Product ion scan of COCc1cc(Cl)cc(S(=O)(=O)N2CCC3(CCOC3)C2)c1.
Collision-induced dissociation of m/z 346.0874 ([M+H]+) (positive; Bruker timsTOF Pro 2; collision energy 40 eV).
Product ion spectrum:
81.070;10 [C6H9+]
82.065;26 [C5H8N+]
91.055;60 [C7H7+]
95.049;15 [C6H7O+]
97.065;16 [C6H9O+]
108.082;11 [C7H10N+]
110.073;47 [C7H10O+]
123.000;48 [C7H4Cl+]
125.016;50 [C7H6Cl+]
126.093;29 [C7H12NO+]
144.058;70
149.108;14
155.027;100 [C8H8ClO+]
166.135;36
183.032;10
218.988;13 [C8H8ClO3S+]
Ion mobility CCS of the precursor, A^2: 178.6
